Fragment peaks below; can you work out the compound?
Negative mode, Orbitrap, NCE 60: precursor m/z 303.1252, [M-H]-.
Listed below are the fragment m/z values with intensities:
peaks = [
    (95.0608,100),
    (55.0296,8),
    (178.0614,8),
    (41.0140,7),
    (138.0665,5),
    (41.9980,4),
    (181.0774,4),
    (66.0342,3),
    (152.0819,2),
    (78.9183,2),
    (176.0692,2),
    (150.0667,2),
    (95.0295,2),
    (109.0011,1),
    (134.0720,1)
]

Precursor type [M-H]-; M(neutral) = 303.1252 + 1.0073 = 304.1325 Da.
Taking C15H17FN4O2 from the 18 candidates at 5 ppm (-3.5 ppm error, RDBE 9).
Assign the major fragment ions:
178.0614 C8H8N3O2-, loss of C7H8FN
138.0665 C6H8N3O-, loss of C9H8FNO
95.0608 C5H7N2-, loss of C10H9FN2O2
41.9980 CNO-, loss of C14H16FN3O; cyanate
Identified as Cc1nc(N)n(CC(=O)NCc2ccc(F)cc2)c(=O)c1C (molecular formula C15H17FN4O2).
